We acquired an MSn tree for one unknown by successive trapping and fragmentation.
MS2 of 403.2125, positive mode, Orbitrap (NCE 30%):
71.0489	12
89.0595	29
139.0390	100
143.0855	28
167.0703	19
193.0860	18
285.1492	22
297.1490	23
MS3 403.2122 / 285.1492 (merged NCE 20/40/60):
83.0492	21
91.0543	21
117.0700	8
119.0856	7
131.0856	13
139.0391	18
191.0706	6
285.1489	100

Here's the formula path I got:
C23H31O6+, minus C5H10O3 gives C18H21O3+
Which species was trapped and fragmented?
[M+H]+
Q: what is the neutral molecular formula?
C23H30O6
Class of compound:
Pyranones and derivatives
Structure, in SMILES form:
COc1cc(C=CC=CC=CC(C)=CC2(C)OC(C)C(C)(O)C2O)oc(=O)c1C
Most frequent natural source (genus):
Aspergillus
